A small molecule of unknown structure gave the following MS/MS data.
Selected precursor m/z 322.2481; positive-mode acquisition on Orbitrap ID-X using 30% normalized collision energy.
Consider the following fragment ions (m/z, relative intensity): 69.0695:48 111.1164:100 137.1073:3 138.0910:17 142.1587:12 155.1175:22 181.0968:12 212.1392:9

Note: [M+H]+ assumed; M = 322.2481 - 1.0073 = 321.2408 Da.
Accurate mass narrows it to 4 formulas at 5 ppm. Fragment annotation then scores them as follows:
C13H32ClN7 +0.2 ppm, 72%
C11H28FN9O +2.3 ppm, 82%
C18H31N3O2 -2.5 ppm, 100%
C11H31N9S -4.6 ppm, 76%
Top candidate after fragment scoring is C18H31N3O2 at -2.5 ppm with RDBE 5.
Reading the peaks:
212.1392 C10H18N3O2+, loss of C8H14
181.0968 C9H13N2O2+, loss of C9H19N
155.1175 C8H15N2O+, loss of C10H17NO
142.1587 C9H20N+, loss of C9H12N2O2
138.0910 C8H12NO+, loss of C10H20N2O
111.1164 C8H15+, loss of C10H17N3O2
69.0695 C5H9+, loss of C13H23N3O2
Fragment-to-structure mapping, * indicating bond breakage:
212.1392 *N(C)C(=O)NCC(C)c1c(C)noc1C
181.0968 *C(=O)NCC(C)c1c(C)noc1C
155.1175 *NCC(C)c1c(C)noc1C
142.1587 *N(C)C1CCC(C)(C)CC1
Solution: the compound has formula C18H31N3O2 and SMILES Cc1noc(C)c1C(C)CNC(=O)N(C)C1CCC(C)(C)CC1.
